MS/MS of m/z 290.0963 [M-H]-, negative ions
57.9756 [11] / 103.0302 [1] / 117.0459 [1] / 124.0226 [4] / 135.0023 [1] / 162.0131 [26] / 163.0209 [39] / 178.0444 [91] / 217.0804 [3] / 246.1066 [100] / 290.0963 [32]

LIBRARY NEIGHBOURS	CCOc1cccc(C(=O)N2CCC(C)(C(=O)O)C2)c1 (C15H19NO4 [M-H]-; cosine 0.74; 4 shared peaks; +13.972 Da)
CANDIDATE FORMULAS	C14H17N3O2S (-2.0 ppm), C14H14F5N (-3.7 ppm), C22H13N (-4.2 ppm), C6H16ClF2N7O2 (+4.7 ppm); 19 CHNOPSFCl formulas within 5 ppm
FORMULA	C14H17N3O2S
SMILES	c12cc(CC)sc1ncnc2N1CC(C)C(C(=O)O)C1
INSTRUMENT	Orbitrap ID-X, MSn scans merged into one pseudo-MS2
COLLISION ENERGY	NCE 20/30/40/60 merged
